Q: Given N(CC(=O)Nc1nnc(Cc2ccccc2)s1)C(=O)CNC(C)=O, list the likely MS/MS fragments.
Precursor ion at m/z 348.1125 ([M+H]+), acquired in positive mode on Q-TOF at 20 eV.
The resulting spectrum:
100.0393	7	C4H6NO2+
157.0625	2
192.0592	100	C9H10N3S+
194.0530	2
194.0579	2
249.0806	28	C11H13N4OS+
250.0761	4
330.1017	3	C15H16N5O2S+
348.1137	21	C15H18N5O3S+
CCS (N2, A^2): 180.5
